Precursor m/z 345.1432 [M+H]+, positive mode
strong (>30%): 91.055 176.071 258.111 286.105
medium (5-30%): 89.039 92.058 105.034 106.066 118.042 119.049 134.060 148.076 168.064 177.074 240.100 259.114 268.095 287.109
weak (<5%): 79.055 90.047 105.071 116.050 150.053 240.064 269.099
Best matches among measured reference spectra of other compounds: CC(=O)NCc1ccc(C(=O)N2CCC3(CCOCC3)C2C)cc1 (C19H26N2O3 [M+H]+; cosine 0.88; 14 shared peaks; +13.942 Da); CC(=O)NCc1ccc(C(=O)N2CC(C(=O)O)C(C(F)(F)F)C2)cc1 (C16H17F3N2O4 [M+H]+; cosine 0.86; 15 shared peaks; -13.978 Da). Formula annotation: C16H19F3N2O3. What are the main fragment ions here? 286.105 C14H15F3NO2+; 268.095 C14H13F3NO+; 258.111 C13H15F3NO+; 240.100 C13H13F3N+; 176.071 C10H10NO2+; 168.064 C6H9F3NO+; 134.060 C8H8NO+; 118.042 C8H6O+. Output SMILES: CC(=O)NCc1ccc(C(=O)N2CCCC(O)(C(F)(F)F)C2)cc1. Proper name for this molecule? N-({4-[3-hydroxy-3-(trifluoromethyl)piperidine-1-carbonyl]phenyl}methyl)acetamide. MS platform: Bruker timsTOF Pro 2. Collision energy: 40 eV.
